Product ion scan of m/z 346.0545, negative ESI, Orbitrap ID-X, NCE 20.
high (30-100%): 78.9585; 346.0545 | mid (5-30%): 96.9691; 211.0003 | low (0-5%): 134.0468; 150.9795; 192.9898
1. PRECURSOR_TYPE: [M-H]-
2. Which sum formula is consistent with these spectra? C10H14N5O7P
3. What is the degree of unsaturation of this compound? 7
4. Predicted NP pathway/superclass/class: Carbohydrates > Nucleosides > Purine nucleos(t)ides
5. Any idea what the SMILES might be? Nc1ncnc2c1ncn2C1OC(COP(=O)(O)O)C(O)C1O
6. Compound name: 5'-adenylic acid
7. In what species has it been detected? Homo sapiens, Caenorhabditis elegans, Phaseolus vulgaris and others
